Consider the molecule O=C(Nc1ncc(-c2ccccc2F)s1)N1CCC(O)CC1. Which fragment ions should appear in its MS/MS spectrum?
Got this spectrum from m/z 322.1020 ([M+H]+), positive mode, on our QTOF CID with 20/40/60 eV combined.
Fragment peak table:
[
221.018 = 1.000
322.103 = 0.488
102.092 = 0.415
84.081 = 0.279
109.045 = 0.155
128.071 = 0.154
153.017 = 0.102
195.039 = 0.068
]
